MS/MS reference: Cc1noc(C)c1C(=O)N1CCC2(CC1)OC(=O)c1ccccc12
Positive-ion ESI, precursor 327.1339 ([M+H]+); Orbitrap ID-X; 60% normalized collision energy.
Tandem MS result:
```text
42.0337,42 <C2H4N+>
43.0177,421 <C2H3O+>
82.0283,999 <C4H4NO+>
124.0389,535 <C6H6NO2+>
129.0695,44 <C10H9+>
141.0694,287 <C11H9+>
157.0644,48 <C11H9O+>
169.0645,154 <C12H9O+>
```
